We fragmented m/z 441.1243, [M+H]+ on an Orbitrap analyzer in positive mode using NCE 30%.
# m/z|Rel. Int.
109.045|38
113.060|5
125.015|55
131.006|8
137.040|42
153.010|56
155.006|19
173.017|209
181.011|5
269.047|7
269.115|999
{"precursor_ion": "C21H19ClFN6O2+", "formula": "C21H18ClFN6O2", "class": "Organoheterocyclic compounds > Diazines > Pyrimidines and pyrimidine derivatives", "groups": "alcohol; benzene ring; pyridine; pyrazole; pyrimidine; aryl fluoride; aryl chloride", "smiles": "Cn1nccc1Nc1nccc(-c2ccn(C(CO)c3ccc(Cl)c(F)c3)c(=O)c2)n1", "name": "Ravoxertinib"}
